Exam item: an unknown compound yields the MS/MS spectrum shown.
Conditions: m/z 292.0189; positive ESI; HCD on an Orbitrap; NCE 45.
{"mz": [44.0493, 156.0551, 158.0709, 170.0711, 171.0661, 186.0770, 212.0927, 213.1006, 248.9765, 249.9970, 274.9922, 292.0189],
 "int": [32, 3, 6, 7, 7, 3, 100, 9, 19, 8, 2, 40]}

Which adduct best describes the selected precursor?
[M+H]+
Which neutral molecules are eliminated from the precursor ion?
Br (a bromine radical) to 213.1006, BrH (hydrogen bromide) to 212.0927
What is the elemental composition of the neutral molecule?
C11H10BrN5
Functional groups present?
aniline nitrogen; guanidine; benzene ring; aryl bromide
SMILES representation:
Brc1c(NC2=NCCN2)ccc2nccnc12
Identify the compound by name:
brimonidine
